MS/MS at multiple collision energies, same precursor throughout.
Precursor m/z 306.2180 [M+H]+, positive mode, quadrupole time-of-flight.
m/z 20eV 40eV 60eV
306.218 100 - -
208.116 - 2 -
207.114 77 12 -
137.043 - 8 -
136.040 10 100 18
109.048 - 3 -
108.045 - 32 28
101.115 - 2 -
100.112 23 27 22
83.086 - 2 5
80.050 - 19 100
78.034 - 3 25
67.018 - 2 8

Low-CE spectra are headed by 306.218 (C17H28N3O2+); high-CE spectra are headed by 80.050 (C5H6N+).
Question: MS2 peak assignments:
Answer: 207.114 C11H15N2O2+, 136.040 C7H6NO2+, 108.045 C6H6NO+, 100.112 C6H14N+, 80.050 C5H6N+, 78.034 C5H4N+
Question: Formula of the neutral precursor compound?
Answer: C17H27N3O2
Question: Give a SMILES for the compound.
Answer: C1CC(C)CN(C(C)(C)CNC(=O)c2ccn(C)c(=O)c2)C1
Question: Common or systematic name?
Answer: 1-methyl-N-[2-methyl-2-(3-methylpiperidin-1-yl)propyl]-2-oxo-1,2-dihydropyridine-4-carboxamide
